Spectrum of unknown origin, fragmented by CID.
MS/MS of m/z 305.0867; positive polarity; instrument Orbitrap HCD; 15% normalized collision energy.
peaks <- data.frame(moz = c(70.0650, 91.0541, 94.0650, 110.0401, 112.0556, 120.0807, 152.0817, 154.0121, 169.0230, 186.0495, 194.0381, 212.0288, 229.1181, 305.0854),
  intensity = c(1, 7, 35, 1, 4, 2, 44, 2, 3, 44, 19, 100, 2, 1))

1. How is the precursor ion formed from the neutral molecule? [M+H]+
2. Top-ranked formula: C14H13FN4OS
3. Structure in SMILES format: O=C(NNC(=S)Nc1ccc(F)cc1)Nc1ccccc1
4. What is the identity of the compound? 2-{[(4-fluorophenyl)amino]carbonothioyl}-N-phenylhydrazinecarboxamide
